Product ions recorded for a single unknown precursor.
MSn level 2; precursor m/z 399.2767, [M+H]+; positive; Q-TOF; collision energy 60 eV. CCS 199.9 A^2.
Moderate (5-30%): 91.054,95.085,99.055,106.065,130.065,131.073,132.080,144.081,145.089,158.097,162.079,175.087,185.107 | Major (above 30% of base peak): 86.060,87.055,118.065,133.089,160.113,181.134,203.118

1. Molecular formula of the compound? C23H34N4O2
2. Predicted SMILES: CC(=O)N1CCN(C(=O)NCCN2c3ccccc3CC2C)CC12CCCCC2
